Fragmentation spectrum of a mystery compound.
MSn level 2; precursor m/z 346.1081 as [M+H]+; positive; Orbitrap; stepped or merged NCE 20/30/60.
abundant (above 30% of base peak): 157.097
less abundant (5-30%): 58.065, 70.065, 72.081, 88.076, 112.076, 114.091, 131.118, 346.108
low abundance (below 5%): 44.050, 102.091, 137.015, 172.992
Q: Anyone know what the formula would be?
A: C15H21Cl2N3O2
Q: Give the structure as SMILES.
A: CN1CCOC(CNC(=O)NCCc2cc(Cl)cc(Cl)c2)C1
